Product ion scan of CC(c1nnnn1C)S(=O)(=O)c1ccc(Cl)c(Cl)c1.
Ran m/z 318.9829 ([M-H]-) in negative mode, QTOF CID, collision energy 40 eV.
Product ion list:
strong (>30%): 144.9622 [C6H3Cl2-]
medium (5-30%): 261.9512 208.9223 [C6H3Cl2O2S-] 160.9570
weak (<5%): 162.0011
Ion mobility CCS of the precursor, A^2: 163.1
